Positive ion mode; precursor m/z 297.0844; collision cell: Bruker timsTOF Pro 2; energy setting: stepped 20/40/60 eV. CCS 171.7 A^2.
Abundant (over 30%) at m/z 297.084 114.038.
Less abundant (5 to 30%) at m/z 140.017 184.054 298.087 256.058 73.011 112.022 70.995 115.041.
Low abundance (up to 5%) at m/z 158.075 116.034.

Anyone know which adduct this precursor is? [M+H]+. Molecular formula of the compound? C12H16N4OS2. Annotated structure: Cc1nc(C)c(C(=O)Nc2nnc(CC(C)C)s2)s1.
